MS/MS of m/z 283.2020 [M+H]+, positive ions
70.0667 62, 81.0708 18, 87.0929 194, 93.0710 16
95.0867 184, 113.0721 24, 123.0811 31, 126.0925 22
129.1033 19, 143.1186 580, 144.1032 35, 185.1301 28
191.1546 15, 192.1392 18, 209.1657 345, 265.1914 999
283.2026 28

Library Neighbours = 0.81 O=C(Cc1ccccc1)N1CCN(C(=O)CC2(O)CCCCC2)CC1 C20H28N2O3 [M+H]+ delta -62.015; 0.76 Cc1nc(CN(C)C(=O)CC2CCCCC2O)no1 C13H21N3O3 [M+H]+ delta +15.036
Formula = C15H26N2O3
Precursor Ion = C15H27N2O3+
Fragments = 265.1914 C15H25N2O2+, 209.1657 C12H21N2O+, 144.1032 C7H14NO2+, 143.1186 C7H15N2O+, 123.0811 C8H11O+, 95.0867 C7H11+, 87.0929 C4H11N2+, 70.0667 C4H8N+
Smiles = CCC(=O)N1CCC(NC(=O)CC2(O)CCCCC2)C1
Instrument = Bruker timsTOF Pro 2
Collision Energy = 20/40/60 eV combined
Ccs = 170.1
